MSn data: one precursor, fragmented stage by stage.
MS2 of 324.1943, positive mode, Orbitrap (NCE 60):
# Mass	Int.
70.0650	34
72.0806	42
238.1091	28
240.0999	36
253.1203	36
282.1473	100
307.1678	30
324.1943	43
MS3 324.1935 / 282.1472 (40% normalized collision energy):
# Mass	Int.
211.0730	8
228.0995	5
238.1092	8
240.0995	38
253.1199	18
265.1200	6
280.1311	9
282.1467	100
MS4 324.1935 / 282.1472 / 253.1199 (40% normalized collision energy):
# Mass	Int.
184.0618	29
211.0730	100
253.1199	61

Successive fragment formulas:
C17H22N7+, minus C3H6 gives C14H16N7+, minus CH3N gives C13H13N6+
Adduct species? [M+H]+. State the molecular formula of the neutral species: C17H21N7. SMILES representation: N#Cc1c(N2CCCC2)nc(N)c2c(N)nc(N3CCCC3)cc12.
